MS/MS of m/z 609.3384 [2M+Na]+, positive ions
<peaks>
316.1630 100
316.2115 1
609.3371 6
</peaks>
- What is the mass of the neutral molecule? 293.1739
- Give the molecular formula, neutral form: C15H23N3O3
- Assign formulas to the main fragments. 316.1630 C15H23N3NaO3+
- DBE: 6
- Instrument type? Bruker timsTOF Pro 2
- Which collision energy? 20 eV
- Collision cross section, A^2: 258.9
